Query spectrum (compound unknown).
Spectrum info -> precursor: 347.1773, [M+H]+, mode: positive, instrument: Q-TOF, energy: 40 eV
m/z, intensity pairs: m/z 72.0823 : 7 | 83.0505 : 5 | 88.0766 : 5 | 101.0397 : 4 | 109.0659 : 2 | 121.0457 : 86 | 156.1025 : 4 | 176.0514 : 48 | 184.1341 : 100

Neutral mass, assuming [M+H]+: 347.1773 - 1.0073 = 346.1700 Da.
The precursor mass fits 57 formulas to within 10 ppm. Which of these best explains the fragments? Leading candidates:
C16H24F2N2O4 -1.1 ppm, 100%
C19H23FN2O3 +2.2 ppm, 100%
C12H20F2N8O2 +6.6 ppm, 100%
Fragments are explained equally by C19H23FN2O3 and C16H24F2N2O4; identified formula C19H23FN2O3 (+2.2 ppm, RDBE 9).
Breaking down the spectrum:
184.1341 C10H18NO2+, loss of C9H6FNO
176.0514 C10H7FNO+, loss of C9H17NO2
156.1025 C8H14NO2+, loss of C11H10FNO
88.0766 C4H10NO+, loss of C15H14FNO2
83.0505 C5H7O+, loss of C14H17FN2O2
72.0823 C4H10N+, loss of C15H14FNO3
Structure: Fc1ccc(-c2cnc(CN3CCOCC4(CCOCC4)C3)o2)cc1 (C19H23FN2O3).
